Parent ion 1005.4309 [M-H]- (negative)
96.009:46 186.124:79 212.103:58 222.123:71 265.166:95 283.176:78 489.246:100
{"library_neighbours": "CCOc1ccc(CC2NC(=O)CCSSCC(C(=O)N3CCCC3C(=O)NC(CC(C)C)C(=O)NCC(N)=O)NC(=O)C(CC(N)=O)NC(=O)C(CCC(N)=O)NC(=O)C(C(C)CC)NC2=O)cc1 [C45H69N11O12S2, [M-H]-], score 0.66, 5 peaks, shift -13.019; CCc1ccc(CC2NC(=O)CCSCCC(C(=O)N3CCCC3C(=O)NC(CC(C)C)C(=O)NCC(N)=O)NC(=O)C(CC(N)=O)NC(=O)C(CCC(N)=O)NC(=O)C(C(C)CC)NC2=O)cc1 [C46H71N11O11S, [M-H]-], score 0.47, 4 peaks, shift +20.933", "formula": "C43H66N12O12S2", "precursor_ion": "C43H65N12O12S2-", "np_class": "Amino acids and Peptides / Oligopeptides", "smiles": "CCC(C)C1NC(=O)C(Cc2ccc(O)cc2)NC(=O)C(N)CSSCC(C(=O)N2CCCC2C(=O)NC(CC(C)C)C(=O)NCC(N)=O)NC(=O)C(CC(N)=O)NC(=O)C(CCC(N)=O)NC1=O", "name": "oxystin", "reported_from": "Oxystelma esculentum", "instrument": "Orbitrap ID-X, MSn scans merged into one pseudo-MS2", "collision_energy": "stepped or merged NCE 20/30/40/60"}
